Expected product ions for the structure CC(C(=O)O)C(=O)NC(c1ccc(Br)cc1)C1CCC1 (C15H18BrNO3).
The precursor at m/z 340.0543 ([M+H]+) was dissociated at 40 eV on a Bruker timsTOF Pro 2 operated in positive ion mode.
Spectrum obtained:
strong (>30%): 168.965 [C7H6Br+]
medium (5-30%): 129.070 144.093 [C11H12+]
